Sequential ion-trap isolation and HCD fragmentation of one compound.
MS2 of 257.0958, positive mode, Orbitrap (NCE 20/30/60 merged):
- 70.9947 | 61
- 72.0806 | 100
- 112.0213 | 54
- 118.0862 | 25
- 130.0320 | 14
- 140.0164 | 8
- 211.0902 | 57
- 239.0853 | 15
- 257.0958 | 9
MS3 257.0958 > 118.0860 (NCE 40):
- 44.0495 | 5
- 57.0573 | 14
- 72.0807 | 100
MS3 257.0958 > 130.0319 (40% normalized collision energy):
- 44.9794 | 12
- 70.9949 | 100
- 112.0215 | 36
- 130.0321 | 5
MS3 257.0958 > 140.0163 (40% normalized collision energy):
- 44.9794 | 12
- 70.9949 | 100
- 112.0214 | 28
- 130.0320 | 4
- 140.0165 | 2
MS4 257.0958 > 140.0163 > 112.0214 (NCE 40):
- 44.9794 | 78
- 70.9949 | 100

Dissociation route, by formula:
C11H17N2O3S+ -(C6H5NOS)-> C5H12NO2+
C11H17N2O3S+ -(C5H11NO2)-> C6H6NOS+ -(CO)-> C5H6NS+
adduct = [M+H]+
formula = C11H16N2O3S
smiles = C(=O)(O)C(CC)N(C)C(=O)Cc1csc(C)n1
